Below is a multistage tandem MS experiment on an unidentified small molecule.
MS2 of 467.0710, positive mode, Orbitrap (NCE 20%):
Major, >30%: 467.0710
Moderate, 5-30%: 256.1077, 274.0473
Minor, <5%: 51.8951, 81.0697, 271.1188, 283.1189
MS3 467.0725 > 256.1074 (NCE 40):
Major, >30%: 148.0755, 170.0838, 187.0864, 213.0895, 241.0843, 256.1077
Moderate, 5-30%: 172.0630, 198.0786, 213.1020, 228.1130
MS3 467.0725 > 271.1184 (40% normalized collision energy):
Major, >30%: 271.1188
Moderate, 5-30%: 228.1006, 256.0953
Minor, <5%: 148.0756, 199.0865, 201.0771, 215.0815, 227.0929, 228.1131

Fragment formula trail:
C22H20BrN4O3+ -(C8H5BrO)-> C14H15N4O2+
adduct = [M+H]+
formula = C22H19BrN4O3
smiles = COc1cccc(-n2nc3c(=O)n(CC(=O)c4ccc(Br)cc4)nc(C)c3c2C)c1
